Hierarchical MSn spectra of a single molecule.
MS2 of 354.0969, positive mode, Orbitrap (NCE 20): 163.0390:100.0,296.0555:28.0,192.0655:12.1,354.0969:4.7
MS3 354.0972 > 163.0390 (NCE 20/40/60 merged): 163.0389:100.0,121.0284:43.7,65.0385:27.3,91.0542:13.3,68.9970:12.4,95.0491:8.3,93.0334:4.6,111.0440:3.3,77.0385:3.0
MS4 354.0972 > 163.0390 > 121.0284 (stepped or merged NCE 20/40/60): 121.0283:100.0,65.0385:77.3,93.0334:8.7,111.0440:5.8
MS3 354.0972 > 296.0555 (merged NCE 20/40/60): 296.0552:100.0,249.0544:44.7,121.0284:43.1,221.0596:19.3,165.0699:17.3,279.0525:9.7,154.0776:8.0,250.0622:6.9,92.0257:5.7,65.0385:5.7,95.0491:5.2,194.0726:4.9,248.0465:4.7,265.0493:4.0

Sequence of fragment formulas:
C19H16NO6+ -(C10H9NO3)-> C9H7O3+ -(C2H2O)-> C7H5O2+
C19H16NO6+ -(C3H6O)-> C16H10NO5+
Q: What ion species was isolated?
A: [M+H]+
Q: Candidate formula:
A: C19H15NO6
Q: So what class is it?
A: Hydroxycoumarins
Q: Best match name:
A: Acenocoumarol
Q: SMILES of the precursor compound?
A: C(C(C)=O)C(c1ccc([N+](=O)[O-])cc1)c1c(O)c2ccccc2oc1=O
